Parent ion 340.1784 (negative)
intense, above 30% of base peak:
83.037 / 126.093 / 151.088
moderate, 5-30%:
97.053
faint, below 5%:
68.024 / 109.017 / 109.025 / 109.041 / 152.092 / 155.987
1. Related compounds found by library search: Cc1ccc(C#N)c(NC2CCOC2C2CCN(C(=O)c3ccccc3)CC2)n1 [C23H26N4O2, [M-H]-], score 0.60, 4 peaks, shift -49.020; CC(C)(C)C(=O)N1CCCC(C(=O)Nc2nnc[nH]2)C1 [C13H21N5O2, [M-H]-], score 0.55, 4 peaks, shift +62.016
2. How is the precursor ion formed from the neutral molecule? [M-H]-
3. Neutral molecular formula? C18H23N5O2
4. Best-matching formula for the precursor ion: C18H22N5O2-
5. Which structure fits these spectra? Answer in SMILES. CC(CC(=O)Nc1ncn(CC(=O)NCc2ccccc2)n1)C1CC1
6. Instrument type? Bruker timsTOF Pro 2
7. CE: 60 eV
8. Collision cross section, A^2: 190.5
